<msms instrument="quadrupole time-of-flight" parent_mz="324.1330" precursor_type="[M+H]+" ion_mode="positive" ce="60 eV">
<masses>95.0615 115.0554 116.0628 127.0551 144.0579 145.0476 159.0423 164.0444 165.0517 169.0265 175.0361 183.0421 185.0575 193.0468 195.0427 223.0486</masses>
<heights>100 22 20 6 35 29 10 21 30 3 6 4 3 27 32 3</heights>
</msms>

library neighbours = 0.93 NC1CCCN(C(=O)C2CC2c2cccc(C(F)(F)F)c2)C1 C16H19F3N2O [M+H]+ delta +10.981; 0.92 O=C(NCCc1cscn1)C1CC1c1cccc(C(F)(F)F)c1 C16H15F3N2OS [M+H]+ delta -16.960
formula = C16H16F3N3O
fragments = 195.0427 C11H6F3+, 193.0468 C11H7F2O+, 183.0421 C10H6F3+, 159.0423 C8H6F3+
smiles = Cn1ccnc1CNC(=O)C1CC1c1cccc(C(F)(F)F)c1
